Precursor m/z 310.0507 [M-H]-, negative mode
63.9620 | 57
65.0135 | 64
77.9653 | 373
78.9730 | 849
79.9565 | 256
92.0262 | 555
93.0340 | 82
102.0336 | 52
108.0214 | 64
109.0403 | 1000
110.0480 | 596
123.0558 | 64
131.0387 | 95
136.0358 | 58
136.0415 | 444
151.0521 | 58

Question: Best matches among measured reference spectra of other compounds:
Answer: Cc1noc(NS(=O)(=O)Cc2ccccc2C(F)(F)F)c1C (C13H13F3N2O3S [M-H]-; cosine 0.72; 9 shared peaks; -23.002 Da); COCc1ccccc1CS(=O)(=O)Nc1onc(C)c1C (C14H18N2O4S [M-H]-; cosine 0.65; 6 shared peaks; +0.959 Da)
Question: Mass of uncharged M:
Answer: 311.0576
Question: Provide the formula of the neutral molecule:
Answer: C12H13N3O5S
Question: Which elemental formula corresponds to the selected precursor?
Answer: C12H12N3O5S-
Question: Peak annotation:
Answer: 136.0415 C7H6NO2-; 109.0403 C5H5N2O-; 102.0336 C7H4N-; 79.9565 O3S-; 78.9730 HNO2S-; 77.9653 NO2S-; 65.0135 C3HN2-; 63.9620 O2S-
Question: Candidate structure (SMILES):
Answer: c1(CS(=O)(=O)Nc2onc(C)c2C)cccc([N+](=O)[O-])c1
Question: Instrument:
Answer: Bruker timsTOF Pro 2
Question: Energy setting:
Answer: 60 eV
Question: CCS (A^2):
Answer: 166.5
